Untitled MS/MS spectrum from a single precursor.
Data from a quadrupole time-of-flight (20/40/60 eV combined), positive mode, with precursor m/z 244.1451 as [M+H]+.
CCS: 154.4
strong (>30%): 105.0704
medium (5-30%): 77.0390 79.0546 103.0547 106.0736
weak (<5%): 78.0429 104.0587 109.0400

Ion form [M+H]+; neutral M computed as 244.1451 - 1.0073 = 243.1378.
8 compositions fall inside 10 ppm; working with C14H17N3O (+2.7 ppm; RDBE 8).
Major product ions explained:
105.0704 C8H9+, loss of C6H9N3O
103.0547 C8H7+, loss of C6H11N3O
79.0546 C6H7+, loss of C8H11N3O
77.0390 C6H5+, loss of C8H13N3O; phenyl
Cleavage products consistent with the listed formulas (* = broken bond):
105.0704 *Cc1ccccc1C
103.0547 *Cc1ccccc1C
79.0546 *c1ccccc1*
77.0390 *c1ccccc1*
Record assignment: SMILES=Cc1cc(C(=O)N(C)Cc2ccccc2C)[nH]n1; formula=C14H17N3O
